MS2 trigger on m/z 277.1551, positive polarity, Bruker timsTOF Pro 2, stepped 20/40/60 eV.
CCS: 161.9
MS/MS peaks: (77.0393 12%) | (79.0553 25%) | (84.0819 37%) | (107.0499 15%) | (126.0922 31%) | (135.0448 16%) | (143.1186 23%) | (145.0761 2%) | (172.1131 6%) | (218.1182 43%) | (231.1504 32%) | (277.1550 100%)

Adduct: [M+H]+
Fragments: 231.1504 C14H19N2O+; 218.1182 C13H16NO2+; 126.0922 C7H12NO+; 84.0819 C5H10N+; 79.0553 C6H7+
Neutral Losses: CH2O2 (formic acid (or H2O + CO)) to 231.1504
Formula: C15H20N2O3
Groups: carboxylic acid; amide; tertiary amine; benzene ring; piperidine
Smiles: CC(=O)NC1CCCN(C(C(=O)O)c2ccccc2)C1
Name: 2-(3-acetamidopiperidin-1-yl)-2-phenylacetic acid
